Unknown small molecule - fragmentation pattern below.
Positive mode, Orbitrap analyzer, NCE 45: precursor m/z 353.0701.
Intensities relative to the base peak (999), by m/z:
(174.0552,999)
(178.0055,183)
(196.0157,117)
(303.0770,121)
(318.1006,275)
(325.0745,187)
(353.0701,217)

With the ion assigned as [M+H]+, the free molecule has mass 353.0701 - 1.0073 = 352.0628.
There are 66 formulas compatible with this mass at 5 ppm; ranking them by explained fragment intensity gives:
C19H13ClN2O3 +3.8 ppm, 100%
C14H10F2N4O5 +2.5 ppm, 79%
C12H12F4N4O2S +3.2 ppm, 79%
m/z 318.1006 fits C19H14N2O3+ from C19H13ClN2O3 but has no sub-formula in C14H10F2N4O5.
Final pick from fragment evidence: C19H13ClN2O3, at +3.8 ppm, RDBE 14.
So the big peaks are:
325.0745 C18H14ClN2O2+, loss of carbon monoxide (CO)
318.1006 C19H14N2O3+, loss of a chlorine radical (Cl)
303.0770 C18H11N2O3+, loss of CH3Cl
178.0055 C9H5ClNO+, loss of C10H9NO2
174.0552 C10H8NO2+, loss of C9H6ClNO
Cleavage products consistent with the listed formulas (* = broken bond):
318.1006 *c1ccc(NC2=CC(=O)c3c(c4cc(O)ccc4n3C)C2=O)cc1
303.0770 *c1ccc(NC2=CC(=O)c3c(c4cc(O)ccc4n3*)C2=O)cc1
The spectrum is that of Antifungal agent 1, C19H13ClN2O3, SMILES Cn1c2c(c3cc(O)ccc31)C(=O)C(Nc1ccc(Cl)cc1)=CC2=O.
